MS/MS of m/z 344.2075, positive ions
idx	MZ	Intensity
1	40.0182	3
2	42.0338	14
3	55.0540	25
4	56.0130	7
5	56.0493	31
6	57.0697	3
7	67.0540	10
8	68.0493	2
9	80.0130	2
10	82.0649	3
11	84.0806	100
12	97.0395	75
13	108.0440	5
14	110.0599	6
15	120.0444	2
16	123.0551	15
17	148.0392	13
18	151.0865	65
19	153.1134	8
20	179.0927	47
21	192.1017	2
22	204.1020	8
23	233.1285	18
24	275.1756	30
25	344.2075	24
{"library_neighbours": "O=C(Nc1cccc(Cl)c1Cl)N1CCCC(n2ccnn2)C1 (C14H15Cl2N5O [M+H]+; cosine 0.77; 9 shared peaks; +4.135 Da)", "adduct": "[M+H]+", "neutral_mass": "343.2008", "candidate_formulas": "C18H33NOS2 (-0.4 ppm), C18H25N5O2 (-1.8 ppm), C10H27ClFN9O (-2.6 ppm), C15H31F2NO3S (+2.8 ppm), C12H30ClN5O4 (+4.6 ppm); 15 CHNOPSFCl formulas within 5 ppm", "formula": "C18H25N5O2", "precursor_ion": "C18H26N5O2+", "groups": "urea, benzene ring, piperidine", "smiles": "CCCCOc1ccc(NC(=O)N2CCC(n3ccnn3)CC2)cc1", "instrument": "Orbitrap ID-X, MSn scans merged into one pseudo-MS2", "collision_energy": "NCE 20/30/40/60 merged"}
